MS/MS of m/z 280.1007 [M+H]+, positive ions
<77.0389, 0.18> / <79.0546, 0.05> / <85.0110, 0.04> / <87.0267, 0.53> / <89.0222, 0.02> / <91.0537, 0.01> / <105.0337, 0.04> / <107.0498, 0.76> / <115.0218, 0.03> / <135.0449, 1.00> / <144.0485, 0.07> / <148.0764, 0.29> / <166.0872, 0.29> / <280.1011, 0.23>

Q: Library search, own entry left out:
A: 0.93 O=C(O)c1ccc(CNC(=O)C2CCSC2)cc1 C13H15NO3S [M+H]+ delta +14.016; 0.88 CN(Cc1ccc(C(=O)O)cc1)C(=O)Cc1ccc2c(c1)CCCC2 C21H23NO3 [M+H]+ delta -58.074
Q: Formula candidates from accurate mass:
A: C14H17NO3S (+1.8 ppm), C12H19F2NS2 (+2.6 ppm), C9H12F3N5O2 (-3.2 ppm), C9H17F4NO2S (+6.5 ppm), C13H20Cl2FN (-8.1 ppm); 24 CHNOPSFCl formulas within 10 ppm
Q: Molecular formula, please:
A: C14H17NO3S
Q: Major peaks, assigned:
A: 166.0872 C9H12NO2+, 148.0764 C9H10NO+, 135.0449 C8H7O2+, 107.0498 C7H7O+, 87.0267 C4H7S+
Q: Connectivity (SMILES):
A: C1SCCC1C(=O)N(C)Cc1ccc(C(=O)O)cc1
Q: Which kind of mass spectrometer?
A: Bruker timsTOF Pro 2
Q: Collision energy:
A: 20/40/60 eV combined
Q: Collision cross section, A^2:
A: 165.7
